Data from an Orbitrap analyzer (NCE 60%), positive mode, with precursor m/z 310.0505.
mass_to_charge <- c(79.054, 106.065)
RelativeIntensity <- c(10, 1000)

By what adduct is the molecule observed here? [M+H]+
Formula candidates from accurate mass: C13H13ClN3O2P (-0.5 ppm), C14H13Cl2N3O (-1.1 ppm), C11H16ClNO5S (-1.8 ppm), C12H11N3O5S (+4.1 ppm); 37 CHNOPSFCl formulas within 5 ppm
What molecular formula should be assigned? C14H13Cl2N3O
Unsaturation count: 9
Functional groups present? urea, benzene ring, pyridine, aryl chloride
Candidate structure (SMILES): O=C(NCCc1ccncc1)Nc1ccc(Cl)c(Cl)c1
Proposed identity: N-(3,4-dichlorophenyl)-N'-[2-(4-pyridinyl)ethyl]urea
